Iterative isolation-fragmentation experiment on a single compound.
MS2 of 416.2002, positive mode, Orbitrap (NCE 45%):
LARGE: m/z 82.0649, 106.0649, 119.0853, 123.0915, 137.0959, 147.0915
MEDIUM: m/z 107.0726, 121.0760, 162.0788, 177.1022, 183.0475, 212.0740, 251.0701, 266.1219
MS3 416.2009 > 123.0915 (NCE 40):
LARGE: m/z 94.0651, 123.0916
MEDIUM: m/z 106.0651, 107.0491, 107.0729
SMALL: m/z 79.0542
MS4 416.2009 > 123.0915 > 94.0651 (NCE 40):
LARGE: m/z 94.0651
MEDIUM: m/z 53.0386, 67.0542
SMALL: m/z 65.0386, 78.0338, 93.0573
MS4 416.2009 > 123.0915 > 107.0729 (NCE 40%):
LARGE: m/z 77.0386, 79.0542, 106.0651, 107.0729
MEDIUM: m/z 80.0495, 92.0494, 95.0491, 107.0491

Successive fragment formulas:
C22H30N3O3S+ -(C15H19NO3S)-> C7H11N2+ -(CH3N)-> C6H8N+
C22H30N3O3S+ -(C15H19NO3S)-> C7H11N2+ -(H2N)-> C7H9N+
1. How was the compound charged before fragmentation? [M+H]+
2. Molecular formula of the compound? C22H29N3O3S
3. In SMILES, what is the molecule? Cc1cc(C)c(S(=O)(=O)N2CCC(C(=O)NCc3ccc(C)nc3)CC2)c(C)c1
